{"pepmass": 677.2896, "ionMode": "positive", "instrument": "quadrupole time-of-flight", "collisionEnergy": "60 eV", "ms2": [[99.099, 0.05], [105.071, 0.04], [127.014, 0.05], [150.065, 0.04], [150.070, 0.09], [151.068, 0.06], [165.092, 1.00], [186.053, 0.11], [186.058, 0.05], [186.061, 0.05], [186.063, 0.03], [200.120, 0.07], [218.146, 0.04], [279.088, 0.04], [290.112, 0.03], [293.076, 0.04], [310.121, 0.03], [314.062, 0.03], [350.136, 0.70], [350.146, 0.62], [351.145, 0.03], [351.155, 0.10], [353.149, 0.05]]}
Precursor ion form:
[2M+Na]+
Molecular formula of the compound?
C16H25NO4S
Structure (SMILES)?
COc1ccc(OC)c(C(C)NS(=O)(=O)CC2CCCC2)c1
